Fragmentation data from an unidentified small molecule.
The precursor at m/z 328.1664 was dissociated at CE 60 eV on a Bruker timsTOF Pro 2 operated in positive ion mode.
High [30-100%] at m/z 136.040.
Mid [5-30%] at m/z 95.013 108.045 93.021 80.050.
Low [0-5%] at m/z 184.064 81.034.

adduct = [M+H]+
neutral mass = 327.1583
precursor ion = C18H22N3O3+
fragments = 136.040 C7H6NO2+; 108.045 C6H6NO+; 93.021 C5H3NO+; 80.050 C5H6N+
formula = C18H21N3O3
rdbe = 10
groups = amide; methoxy; benzene ring; pyridine
smiles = CCN(CC)C(=O)c1cccc(NC(=O)c2ccc(OC)nc2)c1
name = N-[3-(diethylcarbamoyl)phenyl]-6-methoxypyridine-3-carboxamide
